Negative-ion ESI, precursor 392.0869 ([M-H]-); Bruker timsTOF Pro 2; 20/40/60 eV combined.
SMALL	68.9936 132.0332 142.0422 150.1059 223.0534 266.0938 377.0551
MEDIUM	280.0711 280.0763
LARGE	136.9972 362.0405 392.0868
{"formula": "C18H14F3N3O4", "rdbe": "12", "groups": "amide; methoxy; benzene ring; trifluoromethyl", "smiles": "COc1ccc(OC)c(NC(=O)c2ccc(-c3noc(C(F)(F)F)n3)cc2)c1"}
